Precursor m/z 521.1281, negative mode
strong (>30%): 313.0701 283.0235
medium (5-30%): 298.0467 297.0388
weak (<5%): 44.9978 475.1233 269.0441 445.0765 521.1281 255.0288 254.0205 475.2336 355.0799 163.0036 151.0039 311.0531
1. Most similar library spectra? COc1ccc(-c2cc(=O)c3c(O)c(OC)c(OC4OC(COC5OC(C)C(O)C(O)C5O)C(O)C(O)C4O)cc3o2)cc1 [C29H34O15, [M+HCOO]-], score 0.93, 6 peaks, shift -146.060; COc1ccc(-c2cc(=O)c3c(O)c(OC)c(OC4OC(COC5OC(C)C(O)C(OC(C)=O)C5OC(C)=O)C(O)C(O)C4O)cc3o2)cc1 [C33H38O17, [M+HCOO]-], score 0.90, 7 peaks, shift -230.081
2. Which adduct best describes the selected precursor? [M+HCOO]-
3. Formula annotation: C23H24O11
4. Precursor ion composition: C24H25O13-
5. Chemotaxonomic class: Flavonoids / Flavonoid glycosides
6. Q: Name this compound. Cirsimarin
7. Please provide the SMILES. COc1c(OC)cc2oc(-c3ccc(OC4OC(CO)C(O)C(O)C4O)cc3)cc(=O)c2c1O
8. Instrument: Orbitrap ID-X
9. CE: NCE 15/20/60 merged
